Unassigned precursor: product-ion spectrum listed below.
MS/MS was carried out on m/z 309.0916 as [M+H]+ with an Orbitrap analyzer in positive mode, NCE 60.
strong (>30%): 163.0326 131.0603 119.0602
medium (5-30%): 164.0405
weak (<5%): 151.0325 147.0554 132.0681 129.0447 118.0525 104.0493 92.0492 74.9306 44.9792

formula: C15H12N6S
smiles: n1nnc(SCc2nc3ccccc3[nH]2)n1-c1ccccc1
